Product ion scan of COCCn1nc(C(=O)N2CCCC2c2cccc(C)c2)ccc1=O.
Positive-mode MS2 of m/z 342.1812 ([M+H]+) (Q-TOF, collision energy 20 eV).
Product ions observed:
- above 30% of base peak: 145.102 [C11H13+] / 310.156 [C18H20N3O2+] / 342.182 [C19H24N3O3+]
- 5-30%: 181.062 [C8H9N2O3+] / 210.088 [C9H12N3O3+]
- below 5%: 166.062 [C7H8N3O2+] / 198.088 [C8H12N3O3+]
Ion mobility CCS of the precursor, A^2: 179.3
